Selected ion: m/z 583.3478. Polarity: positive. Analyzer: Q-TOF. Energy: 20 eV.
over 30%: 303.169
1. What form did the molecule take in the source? [2M+Na]+
2. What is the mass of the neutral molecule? 280.1787
3. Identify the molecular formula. C15H24N2O3
